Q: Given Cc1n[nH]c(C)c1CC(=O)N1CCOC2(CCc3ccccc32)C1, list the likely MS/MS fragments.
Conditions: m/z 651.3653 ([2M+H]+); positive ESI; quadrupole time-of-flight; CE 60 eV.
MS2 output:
| m/z | 相対強度 |
| :-: | :-: |
| 326.186 | 1.000 |
| 198.123 | 0.033 |
| 190.122 | 0.232 |
| 129.070 | 0.089 |
| 109.076 | 0.158 |
Ion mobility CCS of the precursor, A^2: 266.2
